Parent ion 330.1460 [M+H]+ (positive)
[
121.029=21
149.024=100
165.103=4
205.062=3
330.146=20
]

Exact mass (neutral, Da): 329.1376. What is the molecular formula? C17H19N3O4. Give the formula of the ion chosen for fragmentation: C17H20N3O4+. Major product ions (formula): 165.103 C9H13N2O+; 149.024 C8H5O3+; 121.029 C7H5O2+. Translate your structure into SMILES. Cc1nnc(CC2CCC(NC(=O)c3ccc4c(c3)OCO4)C2)o1. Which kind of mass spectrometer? Bruker timsTOF Pro 2. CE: 20/40/60 eV combined.
